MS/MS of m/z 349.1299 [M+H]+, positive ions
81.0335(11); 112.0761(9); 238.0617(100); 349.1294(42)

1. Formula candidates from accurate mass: C19H16N4O3 (+1.1 ppm), C13H22Cl2N6O (-1.7 ppm), C16H26Cl2N2S (+9.3 ppm); 89 CHNOPSFCl formulas within 10 ppm
2. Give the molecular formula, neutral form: C19H16N4O3
3. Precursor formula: C19H17N4O3+
4. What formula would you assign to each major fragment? 238.0617 C13H8N3O2+; 112.0761 C6H10NO+; 81.0335 C5H5O+
5. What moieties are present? nitrile; urea; benzene ring; pyridine; furan
6. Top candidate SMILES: CN(Cc1ccco1)C(=O)Nc1ccc(Oc2cccc(C#N)c2)nc1
7. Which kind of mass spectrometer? Bruker timsTOF Pro 2
8. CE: 20 eV
9. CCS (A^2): 191.9
